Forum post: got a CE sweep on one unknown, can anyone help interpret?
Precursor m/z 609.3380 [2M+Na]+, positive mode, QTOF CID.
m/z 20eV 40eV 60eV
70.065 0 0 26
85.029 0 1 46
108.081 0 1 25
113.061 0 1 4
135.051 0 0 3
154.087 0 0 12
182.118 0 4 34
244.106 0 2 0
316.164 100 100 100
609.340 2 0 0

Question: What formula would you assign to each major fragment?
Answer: 316.164 C15H23N3NaO3+; 182.118 C10H16NO2+; 154.087 C8H12NO2+; 108.081 C7H10N+; 85.029 C4H5O2+; 70.065 C4H8N+
Question: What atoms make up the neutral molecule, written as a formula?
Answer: C15H23N3O3
Question: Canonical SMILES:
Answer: CCOC1CC1C(=O)N1CCCC1c1noc(C(C)C)n1
